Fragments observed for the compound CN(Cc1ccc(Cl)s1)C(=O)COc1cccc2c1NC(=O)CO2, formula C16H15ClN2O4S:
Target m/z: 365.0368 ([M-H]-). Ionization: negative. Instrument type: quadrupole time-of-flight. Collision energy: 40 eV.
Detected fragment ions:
96.0038; 0.05,
97.0118; 0.08,
107.9909; 0.10,
122.0246; 0.11,
123.0141; 0.12,
124.0223; 1.00,
134.0246; 0.25,
162.0190; 0.45,
163.0270; 0.25,
164.0352; 0.29,
177.0667; 0.15
